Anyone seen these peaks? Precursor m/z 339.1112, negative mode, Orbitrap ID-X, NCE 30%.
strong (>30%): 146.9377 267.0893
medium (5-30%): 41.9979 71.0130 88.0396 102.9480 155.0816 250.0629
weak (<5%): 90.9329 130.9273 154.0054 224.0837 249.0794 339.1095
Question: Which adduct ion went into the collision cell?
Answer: [M-H]-
Question: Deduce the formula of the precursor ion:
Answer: C16H20ClN2O4-
Question: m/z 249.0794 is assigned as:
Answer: C13H14ClN2O-
Question: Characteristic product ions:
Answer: 41.9979 = cyanate
Question: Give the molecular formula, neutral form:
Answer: C16H21ClN2O4
Question: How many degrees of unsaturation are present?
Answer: 7
Question: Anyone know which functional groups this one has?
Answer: carboxylic acid, amide, benzene ring, aryl chloride
Question: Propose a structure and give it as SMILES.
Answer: CC(C)CC(NC(=O)c1ccc(Cl)cc1)C(=O)NCCC(=O)O
